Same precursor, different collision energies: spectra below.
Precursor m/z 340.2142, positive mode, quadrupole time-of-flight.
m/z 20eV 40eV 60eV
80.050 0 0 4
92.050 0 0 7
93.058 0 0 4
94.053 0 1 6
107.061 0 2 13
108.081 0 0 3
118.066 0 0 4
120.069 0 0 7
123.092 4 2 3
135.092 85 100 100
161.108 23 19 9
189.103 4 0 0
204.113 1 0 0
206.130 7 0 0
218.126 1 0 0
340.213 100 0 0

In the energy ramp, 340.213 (C19H26N5O+) starts as the base peak and 135.092 (C8H11N2+) ends as it.
Adduct: [M+H]+
Formula: C19H25N5O
Smiles: O=C(NCc1cnc2n1CCCC2)C1CCCN1Cc1ccccn1
Name: N-({5H,6H,7H,8H-imidazo[1,2-a]pyridin-3-yl}methyl)-1-[(pyridin-2-yl)methyl]pyrrolidine-2-carboxamide
